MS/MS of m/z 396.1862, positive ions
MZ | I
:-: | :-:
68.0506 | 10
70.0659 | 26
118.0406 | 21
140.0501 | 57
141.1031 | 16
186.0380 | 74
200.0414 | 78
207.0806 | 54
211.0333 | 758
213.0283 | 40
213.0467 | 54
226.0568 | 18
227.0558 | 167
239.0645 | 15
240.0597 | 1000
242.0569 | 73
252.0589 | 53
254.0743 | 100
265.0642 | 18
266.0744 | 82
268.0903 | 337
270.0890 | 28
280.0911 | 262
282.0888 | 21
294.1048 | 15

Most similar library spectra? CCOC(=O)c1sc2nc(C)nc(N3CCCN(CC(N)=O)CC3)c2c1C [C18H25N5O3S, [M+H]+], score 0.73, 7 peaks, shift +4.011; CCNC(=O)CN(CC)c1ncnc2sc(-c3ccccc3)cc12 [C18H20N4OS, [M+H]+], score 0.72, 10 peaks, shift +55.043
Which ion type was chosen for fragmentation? [M+H]+
neutral_monoisotopic_mass: 395.1780
Q: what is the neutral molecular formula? C21H25N5OS
Ion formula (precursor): C21H26N5OS+
Identify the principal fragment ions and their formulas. 280.0911 C16H14N3S+; 268.0903 C15H14N3S+; 254.0743 C14H12N3S+; 240.0597 C13H10N3S+; 211.0333 C12H7N2S+
What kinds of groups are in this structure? amide; tertiary amine; benzene ring; thiophene; pyrimidine
Structure, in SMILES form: CCNC(=O)CN1CCCN(c2ncnc3sc(-c4ccccc4)cc23)CC1
Proposed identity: N-ethyl-2-(4-{6-phenylthieno[2,3-d]pyrimidin-4-yl}-1,4-diazepan-1-yl)acetamide
Which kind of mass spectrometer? Bruker timsTOF Pro 2
Collision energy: 60 eV
Collision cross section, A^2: 198.1
